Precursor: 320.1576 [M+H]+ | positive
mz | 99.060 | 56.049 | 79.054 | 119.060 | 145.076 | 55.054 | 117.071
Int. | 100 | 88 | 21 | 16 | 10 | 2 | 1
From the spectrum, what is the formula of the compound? C17H19F2N3O. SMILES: O=C(C1CCC(F)(F)CC1)N1CC(n2cnc3ccccc32)C1. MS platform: Orbitrap ID-X. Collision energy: NCE 60%.
